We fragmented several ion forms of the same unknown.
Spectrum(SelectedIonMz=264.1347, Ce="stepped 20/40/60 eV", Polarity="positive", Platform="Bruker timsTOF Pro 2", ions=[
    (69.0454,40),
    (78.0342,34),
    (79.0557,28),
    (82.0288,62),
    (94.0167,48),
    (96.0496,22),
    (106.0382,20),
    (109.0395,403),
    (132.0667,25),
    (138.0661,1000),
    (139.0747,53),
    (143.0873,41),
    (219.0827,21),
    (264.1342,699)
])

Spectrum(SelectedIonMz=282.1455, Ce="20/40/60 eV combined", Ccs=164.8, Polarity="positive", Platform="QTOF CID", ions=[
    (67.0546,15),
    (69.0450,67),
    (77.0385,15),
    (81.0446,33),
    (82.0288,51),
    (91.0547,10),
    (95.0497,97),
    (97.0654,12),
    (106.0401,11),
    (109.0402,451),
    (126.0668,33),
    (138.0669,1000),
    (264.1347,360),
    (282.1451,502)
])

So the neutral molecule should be 281.1380 from 264.1347 as [M+H-H2O]+; 281.1382 from 282.1455 as [M+H]+.
1. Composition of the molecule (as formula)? C13H19N3O4
2. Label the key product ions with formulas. from the [M+H]+ precursor, 264.1347 C13H18N3O3+; 138.0669 C6H8N3O+; 109.0402 C5H5N2O+; 95.0497 C6H7O+; 69.0450 C3H5N2+
3. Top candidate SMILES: COc1ccnc(NCC(C(=O)O)C2CCOCC2)n1
4. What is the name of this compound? 3-[(4-methoxypyrimidin-2-yl)amino]-2-(oxan-4-yl)propanoic acid
